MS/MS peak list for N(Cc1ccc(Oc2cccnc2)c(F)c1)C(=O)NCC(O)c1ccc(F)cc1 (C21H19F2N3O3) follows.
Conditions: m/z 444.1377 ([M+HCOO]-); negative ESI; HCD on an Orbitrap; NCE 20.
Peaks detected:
+++ (>30%):
398.132	180.046
++ (5-30%):
260.083	243.057	44.998
+ (<5%):
215.062	136.056	41.998
